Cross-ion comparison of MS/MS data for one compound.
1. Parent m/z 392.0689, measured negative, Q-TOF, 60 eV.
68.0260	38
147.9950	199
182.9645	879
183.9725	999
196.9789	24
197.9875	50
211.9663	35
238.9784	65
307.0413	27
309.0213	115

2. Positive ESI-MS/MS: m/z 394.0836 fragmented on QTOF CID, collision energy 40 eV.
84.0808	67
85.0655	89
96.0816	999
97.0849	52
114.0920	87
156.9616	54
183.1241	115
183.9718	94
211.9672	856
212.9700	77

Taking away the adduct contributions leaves 393.0762 from 392.0689 as [M-H]-, 393.0763 from 394.0836 as [M+H]+.
1. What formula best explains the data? C17H17Cl2N5O2
2. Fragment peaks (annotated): from the [M-H]- precursor, 309.0213 C14H11Cl2N2O2-; 238.9784 C10H5Cl2N2O-; 183.9725 C8H4Cl2N-; 182.9645 C8H3Cl2N-; 147.9950 C8H3ClN-
3. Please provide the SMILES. O=C(c1cc2c(Cl)c(Cl)ccc2[nH]1)N1CCCC(O)(Cn2ccnn2)C1
4. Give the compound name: 1-(4,5-dichloro-1H-indole-2-carbonyl)-3-[(1H-1,2,3-triazol-1-yl)methyl]piperidin-3-ol
